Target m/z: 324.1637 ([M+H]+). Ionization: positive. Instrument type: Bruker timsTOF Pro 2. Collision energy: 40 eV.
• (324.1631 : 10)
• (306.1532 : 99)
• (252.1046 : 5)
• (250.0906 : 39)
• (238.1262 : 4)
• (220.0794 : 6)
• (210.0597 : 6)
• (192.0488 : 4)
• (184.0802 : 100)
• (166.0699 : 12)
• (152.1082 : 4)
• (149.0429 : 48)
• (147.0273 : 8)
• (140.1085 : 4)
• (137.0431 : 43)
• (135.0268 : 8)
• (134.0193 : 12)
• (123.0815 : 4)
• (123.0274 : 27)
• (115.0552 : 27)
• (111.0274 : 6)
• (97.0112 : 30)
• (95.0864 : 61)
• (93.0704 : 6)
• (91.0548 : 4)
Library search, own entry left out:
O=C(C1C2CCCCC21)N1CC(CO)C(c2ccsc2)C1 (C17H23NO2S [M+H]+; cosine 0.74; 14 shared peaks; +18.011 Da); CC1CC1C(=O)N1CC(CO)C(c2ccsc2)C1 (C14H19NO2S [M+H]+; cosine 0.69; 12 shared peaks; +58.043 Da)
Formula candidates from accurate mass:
C12H20F3N5O2 (-1.5 ppm), C17H25NO3S (+2.8 ppm), C15H22FN5S (-4.9 ppm), C12H26ClN5OS (+5.5 ppm), C14H29NO3S2 (-7.6 ppm); 25 CHNOPSFCl formulas within 10 ppm
Molecular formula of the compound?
C17H25NO3S
Parent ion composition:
C17H26NO3S+
Fragmentation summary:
306.1532 C17H24NO2S+; 250.0906 C13H16NO2S+; 184.0802 C9H14NOS+; 149.0429 C9H9S+; 137.0431 C8H9S+; 123.0274 C7H7S+; 97.0112 C5H5S+; 95.0864 C7H11+
Neutral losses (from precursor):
H2O (water) to 306.1532
Count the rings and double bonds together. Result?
6
Give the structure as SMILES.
CCC1CC(C(=O)N2CC(CO)C(c3ccsc3)C2)CCO1
